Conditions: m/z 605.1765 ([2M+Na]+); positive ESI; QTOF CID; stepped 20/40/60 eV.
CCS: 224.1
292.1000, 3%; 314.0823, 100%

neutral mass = 291.0929
formula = C15H17NO3S
precursor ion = C30H34N2NaO6S2+
